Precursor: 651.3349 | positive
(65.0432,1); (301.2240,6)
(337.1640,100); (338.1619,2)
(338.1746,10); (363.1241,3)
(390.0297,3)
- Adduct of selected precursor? [2M+Na]+
- Give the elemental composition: C17H22N4O2
- Which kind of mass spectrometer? Bruker timsTOF Pro 2
- Collision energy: 20/40/60 eV combined
